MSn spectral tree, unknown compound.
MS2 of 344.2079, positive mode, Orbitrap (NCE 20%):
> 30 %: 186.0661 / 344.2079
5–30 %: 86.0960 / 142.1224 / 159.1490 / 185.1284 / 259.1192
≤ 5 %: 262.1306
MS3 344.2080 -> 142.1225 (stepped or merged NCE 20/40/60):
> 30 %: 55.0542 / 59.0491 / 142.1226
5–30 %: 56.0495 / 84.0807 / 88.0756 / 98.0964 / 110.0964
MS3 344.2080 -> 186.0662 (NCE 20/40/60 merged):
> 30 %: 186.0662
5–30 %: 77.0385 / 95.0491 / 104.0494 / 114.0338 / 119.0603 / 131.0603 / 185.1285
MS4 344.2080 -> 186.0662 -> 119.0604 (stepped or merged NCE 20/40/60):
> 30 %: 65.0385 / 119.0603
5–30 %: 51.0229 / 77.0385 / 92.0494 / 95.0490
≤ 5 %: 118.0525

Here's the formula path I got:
C18H26N5O2+ -(C10H10N4O)-> C8H16NO+
C18H26N5O2+ -(C8H18N2O)-> C10H8N3O+ -(C3HNO)-> C7H7N2+
{"adduct": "[M+H]+", "formula": "C18H25N5O2", "smiles": "COCCN1CCC(NC(=O)c2cnn(-c3ccccc3)c2N)CC1"}
